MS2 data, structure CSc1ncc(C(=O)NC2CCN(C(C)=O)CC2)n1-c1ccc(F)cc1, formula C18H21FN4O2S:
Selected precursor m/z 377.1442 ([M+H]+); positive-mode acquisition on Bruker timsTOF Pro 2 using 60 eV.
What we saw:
86.0064 | 237
107.0297 | 129
122.0406 | 118
134.0405 | 1000
160.0436 | 78
162.0354 | 100
176.0388 | 170
192.0156 | 709
193.0233 | 457
207.0393 | 273
220.0109 | 845
235.0342 | 197
Ion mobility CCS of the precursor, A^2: 187.0
